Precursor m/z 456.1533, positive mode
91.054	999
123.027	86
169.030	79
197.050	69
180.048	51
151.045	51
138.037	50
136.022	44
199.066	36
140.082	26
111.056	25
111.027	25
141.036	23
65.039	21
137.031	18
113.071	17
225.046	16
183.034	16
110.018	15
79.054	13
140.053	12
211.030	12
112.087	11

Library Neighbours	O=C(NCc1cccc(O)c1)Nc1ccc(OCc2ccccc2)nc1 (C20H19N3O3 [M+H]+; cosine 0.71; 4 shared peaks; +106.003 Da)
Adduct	[M+H]+
Neutral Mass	455.1450
Formula	C22H25N5O2S2
Diagnostic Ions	91.054 = benzyl/tropylium
Smiles	O=C(CSc1nnc(N2CCOCC2)n1Cc1ccccc1)N1CCc2sccc2C1
Instrument	Bruker timsTOF Pro 2
Collision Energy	60 eV
Ccs	211.2
